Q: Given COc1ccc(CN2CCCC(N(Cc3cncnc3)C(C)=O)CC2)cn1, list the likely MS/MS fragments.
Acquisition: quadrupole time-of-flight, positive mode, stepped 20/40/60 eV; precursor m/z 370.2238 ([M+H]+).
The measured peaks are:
>30%:
122.0606 [C7H8NO+] / 370.2246 [C20H28N5O2+]
5-30%:
94.0657 [C6H8N+] / 219.1503 [C13H19N2O+]
